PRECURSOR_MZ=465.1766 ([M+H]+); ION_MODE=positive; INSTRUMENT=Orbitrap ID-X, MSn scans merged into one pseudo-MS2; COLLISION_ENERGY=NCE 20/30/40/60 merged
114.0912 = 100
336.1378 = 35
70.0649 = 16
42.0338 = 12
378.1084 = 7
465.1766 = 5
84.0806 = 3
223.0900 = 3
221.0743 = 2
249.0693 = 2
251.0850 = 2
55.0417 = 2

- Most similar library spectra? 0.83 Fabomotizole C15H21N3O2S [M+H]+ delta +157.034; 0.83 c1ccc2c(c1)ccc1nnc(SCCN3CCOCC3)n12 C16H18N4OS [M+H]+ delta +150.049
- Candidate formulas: C22H26F2N4O3S (-0.1 ppm), C15H26F2N10OS2 (-1.6 ppm), C19H33ClF3O5P (-2.8 ppm), C21H31ClF2N2O3S (-4.0 ppm); 132 CHNOPSFCl formulas within 5 ppm
- So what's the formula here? C22H26F2N4O3S
- Write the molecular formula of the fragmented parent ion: C22H27F2N4O3S+
- Calculate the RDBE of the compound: 11
- Identify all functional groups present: amide; tertiary amine; thioether; benzene ring; morpholine; pyrimidine; aryl fluoride
- Structural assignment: c12c(SCC(=O)Nc3ccc(F)c(F)c3)nc(=O)n(CCN3CCOCC3)c1CCCC2
